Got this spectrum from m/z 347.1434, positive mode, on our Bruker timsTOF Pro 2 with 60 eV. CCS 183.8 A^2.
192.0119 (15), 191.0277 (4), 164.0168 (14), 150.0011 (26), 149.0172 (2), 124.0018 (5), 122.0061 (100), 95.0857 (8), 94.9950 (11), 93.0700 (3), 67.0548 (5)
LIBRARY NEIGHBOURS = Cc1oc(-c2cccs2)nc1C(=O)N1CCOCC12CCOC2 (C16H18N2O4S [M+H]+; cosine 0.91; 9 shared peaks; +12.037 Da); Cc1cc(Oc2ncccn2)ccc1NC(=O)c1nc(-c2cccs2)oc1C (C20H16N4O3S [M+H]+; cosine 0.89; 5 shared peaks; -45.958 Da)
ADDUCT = [M+H]+
FORMULA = C18H22N2O3S
FRAGMENTS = 192.0119 C9H6NO2S+; 191.0277 C9H7N2OS+; 164.0168 C8H6NOS+; 150.0011 C7H4NOS+; 122.0061 C6H4NS+; 95.0857 C7H11+; 93.0700 C7H9+; 67.0548 C5H7+
RDBE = 9
GROUPS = amide; morpholine; thiophene
SMILES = Cc1oc(-c2cccs2)nc1C(=O)N1CCOC2(CCCCC2)C1
